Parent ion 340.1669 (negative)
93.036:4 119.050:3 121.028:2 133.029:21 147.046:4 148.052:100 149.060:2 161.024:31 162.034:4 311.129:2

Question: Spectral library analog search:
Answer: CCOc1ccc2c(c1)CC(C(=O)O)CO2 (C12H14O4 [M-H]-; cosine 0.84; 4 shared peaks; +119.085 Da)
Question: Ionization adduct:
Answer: [M-H]-
Question: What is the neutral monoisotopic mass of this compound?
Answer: 341.1739
Question: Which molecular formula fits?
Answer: C19H23N3O3
Question: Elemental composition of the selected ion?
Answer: C19H22N3O3-
Question: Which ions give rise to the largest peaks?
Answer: 148.052 C7H6N3O-, 147.046 C9H7O2-, 133.029 C8H5O2-, 119.050 C8H7O-, 93.036 C6H5O-
Question: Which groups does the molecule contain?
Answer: amide; benzene ring; pyrazole
Question: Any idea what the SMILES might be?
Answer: CCOc1ccc2c(c1)CC(C(=O)Nc1cn(C)nc1C1CC1)CO2
Question: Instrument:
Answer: Bruker timsTOF Pro 2
Question: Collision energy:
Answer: 60 eV
Question: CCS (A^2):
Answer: 195.0
